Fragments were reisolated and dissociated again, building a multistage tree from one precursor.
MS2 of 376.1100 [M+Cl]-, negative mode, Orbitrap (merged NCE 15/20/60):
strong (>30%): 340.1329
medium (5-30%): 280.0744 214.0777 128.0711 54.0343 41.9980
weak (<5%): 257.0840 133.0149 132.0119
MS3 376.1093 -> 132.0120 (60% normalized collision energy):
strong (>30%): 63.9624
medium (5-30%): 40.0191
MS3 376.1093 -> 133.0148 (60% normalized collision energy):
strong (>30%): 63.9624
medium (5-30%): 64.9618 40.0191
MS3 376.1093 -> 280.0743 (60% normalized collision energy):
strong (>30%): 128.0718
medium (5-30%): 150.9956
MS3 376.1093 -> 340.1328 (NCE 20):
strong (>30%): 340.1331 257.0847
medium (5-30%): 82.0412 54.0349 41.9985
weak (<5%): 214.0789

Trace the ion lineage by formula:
C16H16ClFN7O- -(C3H9ClO)-> C13H7FN7-
C16H16ClFN7O- -(ClH)-> C16H15FN7O-
{"formula": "C16H16FN7O", "smiles": "Cn1nncc1C(=O)NC1CCc2nnc(-c3ccc(F)cc3)n2C1"}
